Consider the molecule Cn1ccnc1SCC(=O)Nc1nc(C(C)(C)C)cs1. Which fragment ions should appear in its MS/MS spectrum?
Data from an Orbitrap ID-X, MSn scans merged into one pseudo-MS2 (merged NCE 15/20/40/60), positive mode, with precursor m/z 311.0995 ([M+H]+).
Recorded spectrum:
S, > 30 %: 71.9901 [C2H2NS+], 127.0323 [C5H7N2S+], 155.0273 [C6H7N2OS+]. M, 5–30 %: 82.0524 [C4H6N2+], 83.0603 [C4H7N2+], 95.0603, 113.0167 [C4H5N2S+], 157.0794 [C7H13N2S+].
